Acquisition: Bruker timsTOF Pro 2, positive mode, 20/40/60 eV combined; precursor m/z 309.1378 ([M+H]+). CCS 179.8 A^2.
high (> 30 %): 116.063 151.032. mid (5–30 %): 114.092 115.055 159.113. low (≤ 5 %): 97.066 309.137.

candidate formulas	C14H17F5N2 (-2.2 ppm), C16H21ClN2O2 (+4.4 ppm), C19H17FN2O (-6.4 ppm), C21H21Cl (-8.6 ppm), C10H20N4O7 (-8.7 ppm); 33 CHNOPSFCl formulas within 10 ppm
formula	C16H21ClN2O2
smiles	NC(C(=O)NC1CCc2cc(Cl)ccc21)C1CCOCC1
